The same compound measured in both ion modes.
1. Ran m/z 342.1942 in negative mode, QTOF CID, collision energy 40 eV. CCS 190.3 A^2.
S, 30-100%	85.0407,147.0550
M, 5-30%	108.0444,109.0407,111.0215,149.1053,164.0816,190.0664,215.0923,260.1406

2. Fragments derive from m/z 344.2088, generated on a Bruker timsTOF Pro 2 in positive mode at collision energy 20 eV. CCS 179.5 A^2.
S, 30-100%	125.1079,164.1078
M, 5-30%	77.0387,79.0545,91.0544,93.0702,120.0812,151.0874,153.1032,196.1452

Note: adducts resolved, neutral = 343.2015 from 342.1942 as [M-H]-, 343.2015 from 344.2088 as [M+H]+.
Formula: C18H25N5O2. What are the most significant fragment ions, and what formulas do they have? from the [M+H]+ precursor, 196.1452 C10H18N3O+, 164.1078 C10H14NO+, 125.1079 C7H13N2+, 120.0812 C8H10N+, 93.0702 C7H9+. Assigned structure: C#CCCC1(CCC(=O)NC(C)c2nc(C3CCCCC3)no2)N=N1. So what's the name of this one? 3-[3-(but-3-yn-1-yl)-3H-diazirin-3-yl]-N-[1-(3-cyclohexyl-1,2,4-oxadiazol-5-yl)ethyl]propanamide.
